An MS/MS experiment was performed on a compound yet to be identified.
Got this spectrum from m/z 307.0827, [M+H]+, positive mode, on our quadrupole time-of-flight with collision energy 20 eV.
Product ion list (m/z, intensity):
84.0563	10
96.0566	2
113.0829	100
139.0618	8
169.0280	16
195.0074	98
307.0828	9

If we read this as [M+H]+, the neutral should be 307.0827 - 1.0073 = 306.0754 Da.
Of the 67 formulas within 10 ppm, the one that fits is C11H11ClN8O (+3.2 ppm, RDBE 10).
Candidate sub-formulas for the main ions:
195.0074 C7H4ClN4O+, loss of C4H8N4
169.0280 C6H6ClN4+, loss of C5H6N4O
139.0618 C5H7N4O+, loss of C6H5ClN4
113.0829 C4H9N4+, loss of C7H3ClN4O
84.0563 C3H6N3+, loss of C8H6ClN5O
Which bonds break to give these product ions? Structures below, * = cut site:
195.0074 *C(=O)Nc1nc2cc(Cl)ccn2n1
169.0280 *Nc1nc2cc(Cl)ccn2n1
139.0618 *C(=O)NCc1nncn1C
113.0829 *NCc1nncn1C
Result: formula C11H11ClN8O, SMILES Cn1cnnc1CNC(=O)Nc1nc2cc(Cl)ccn2n1
